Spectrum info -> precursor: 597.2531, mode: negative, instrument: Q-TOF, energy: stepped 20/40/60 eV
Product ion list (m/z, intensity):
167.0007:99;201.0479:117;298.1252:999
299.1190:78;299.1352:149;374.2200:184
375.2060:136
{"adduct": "[2M-H]-", "formula": "C13H21N3O3S"}
